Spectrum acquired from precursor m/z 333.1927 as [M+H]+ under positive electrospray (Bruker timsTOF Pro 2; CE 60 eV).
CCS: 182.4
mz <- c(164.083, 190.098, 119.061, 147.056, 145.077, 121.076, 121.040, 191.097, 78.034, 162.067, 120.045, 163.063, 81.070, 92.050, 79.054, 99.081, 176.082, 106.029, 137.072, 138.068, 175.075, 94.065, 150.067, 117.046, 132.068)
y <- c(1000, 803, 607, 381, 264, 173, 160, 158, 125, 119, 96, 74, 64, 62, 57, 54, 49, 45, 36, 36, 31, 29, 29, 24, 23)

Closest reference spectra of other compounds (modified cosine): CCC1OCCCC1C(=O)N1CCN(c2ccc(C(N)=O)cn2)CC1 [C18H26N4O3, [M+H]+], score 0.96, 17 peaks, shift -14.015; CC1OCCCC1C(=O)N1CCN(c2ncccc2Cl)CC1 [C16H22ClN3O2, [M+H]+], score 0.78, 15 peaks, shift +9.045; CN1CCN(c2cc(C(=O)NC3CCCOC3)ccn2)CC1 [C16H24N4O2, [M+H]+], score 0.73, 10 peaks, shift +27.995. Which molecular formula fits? C17H24N4O3. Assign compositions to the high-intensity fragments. 190.098 C10H12N3O+, 164.083 C8H10N3O+, 147.056 C8H7N2O+, 145.077 C9H9N2+, 119.061 C7H7N2+. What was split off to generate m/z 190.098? C7H13NO2. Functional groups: amide, pyridine, piperazine. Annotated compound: 6-[4-(2-methyloxane-3-carbonyl)piperazin-1-yl]pyridine-3-carboxamide. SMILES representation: CC1OCCCC1C(=O)N1CCN(c2ccc(C(N)=O)cn2)CC1.
